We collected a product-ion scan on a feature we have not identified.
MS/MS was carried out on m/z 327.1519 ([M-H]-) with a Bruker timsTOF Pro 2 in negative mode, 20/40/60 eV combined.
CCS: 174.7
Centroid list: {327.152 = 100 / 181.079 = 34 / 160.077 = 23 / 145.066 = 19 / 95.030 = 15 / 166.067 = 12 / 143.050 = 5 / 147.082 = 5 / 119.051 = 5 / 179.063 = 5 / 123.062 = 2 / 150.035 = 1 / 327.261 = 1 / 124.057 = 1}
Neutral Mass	328.1587
Precursor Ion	C19H20FN2O2-
Fragments	181.079 C9H10FN2O-; 160.077 C10H10NO-; 145.066 C10H9O-
Formula	C19H21FN2O2
Rdbe	10
Groups	amide; phenol; secondary amine; benzene ring; aryl fluoride
Name	N-[(4-fluorophenyl)methyl]-2-[(5-hydroxy-1,2,3,4-tetrahydronaphthalen-1-yl)amino]acetamide
Smiles	O=C(CNC1CCCc2c(O)cccc21)NCc1ccc(F)cc1
